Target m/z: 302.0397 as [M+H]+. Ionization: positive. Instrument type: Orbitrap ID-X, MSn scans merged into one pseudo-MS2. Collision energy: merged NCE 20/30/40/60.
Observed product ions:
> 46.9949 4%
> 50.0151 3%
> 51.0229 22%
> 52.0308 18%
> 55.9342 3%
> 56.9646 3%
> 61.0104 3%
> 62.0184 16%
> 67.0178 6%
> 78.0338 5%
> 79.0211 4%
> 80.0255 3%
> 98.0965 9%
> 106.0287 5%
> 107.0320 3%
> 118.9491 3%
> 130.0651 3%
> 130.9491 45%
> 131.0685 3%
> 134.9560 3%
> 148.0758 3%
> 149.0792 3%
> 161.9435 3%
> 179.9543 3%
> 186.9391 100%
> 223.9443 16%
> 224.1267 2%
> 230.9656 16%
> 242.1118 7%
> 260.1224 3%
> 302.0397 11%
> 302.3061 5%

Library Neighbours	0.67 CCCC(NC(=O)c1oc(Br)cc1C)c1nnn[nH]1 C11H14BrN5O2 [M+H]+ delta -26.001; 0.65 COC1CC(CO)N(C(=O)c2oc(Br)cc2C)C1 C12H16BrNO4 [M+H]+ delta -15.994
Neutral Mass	301.0314
Formula	C12H16BrNO3
Precursor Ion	C12H17BrNO3+
Smiles	c1c(Br)oc(C(=O)N2CCOC(CC)C2)c1C
